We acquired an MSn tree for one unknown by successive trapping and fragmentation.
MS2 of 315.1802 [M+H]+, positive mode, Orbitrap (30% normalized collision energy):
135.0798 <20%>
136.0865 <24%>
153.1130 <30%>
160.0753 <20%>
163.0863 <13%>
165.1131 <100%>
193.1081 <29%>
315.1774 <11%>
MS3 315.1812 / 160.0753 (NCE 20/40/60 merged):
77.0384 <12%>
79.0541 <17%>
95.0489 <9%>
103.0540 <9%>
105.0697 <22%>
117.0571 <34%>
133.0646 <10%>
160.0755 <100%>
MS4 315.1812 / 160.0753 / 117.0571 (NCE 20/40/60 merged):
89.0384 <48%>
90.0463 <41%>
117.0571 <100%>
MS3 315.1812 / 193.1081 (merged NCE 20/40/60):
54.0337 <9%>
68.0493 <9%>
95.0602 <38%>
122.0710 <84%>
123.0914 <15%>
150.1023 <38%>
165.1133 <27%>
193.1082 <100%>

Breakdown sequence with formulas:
C17H23N4O2+, minus C7H13N3O gives C10H10NO+, minus C2H3O gives C8H7N+
C17H23N4O2+, minus C8H10O gives C9H13N4O+
FORMULA	C17H22N4O2
SMILES	CCn1ncc(C=NNC(=O)COc2cc(C)cc(C)c2)c1C
NAME	2-(3,5-dimethylphenoxy)-N'-[(E)-(1-ethyl-5-methyl-1H-pyrazol-4-yl)methylidene]acetohydrazide
